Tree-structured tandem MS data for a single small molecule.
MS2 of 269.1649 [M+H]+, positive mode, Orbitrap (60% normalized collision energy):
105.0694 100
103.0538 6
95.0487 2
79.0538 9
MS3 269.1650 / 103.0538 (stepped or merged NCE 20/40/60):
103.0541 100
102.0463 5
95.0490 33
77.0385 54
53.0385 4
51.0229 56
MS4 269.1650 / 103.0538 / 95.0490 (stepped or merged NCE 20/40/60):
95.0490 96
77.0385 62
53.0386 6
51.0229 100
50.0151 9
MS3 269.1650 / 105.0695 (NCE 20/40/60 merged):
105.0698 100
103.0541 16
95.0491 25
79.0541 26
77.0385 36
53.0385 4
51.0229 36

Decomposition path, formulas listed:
C17H21N2O+, minus C9H14N2O gives C8H7+
C17H21N2O+, minus C9H12N2O gives C8H9+
What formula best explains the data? C17H20N2O
Q: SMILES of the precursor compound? O=C(NCCc1ccccc1)NCCc1ccccc1
Title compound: 1,3-Diphenethylurea
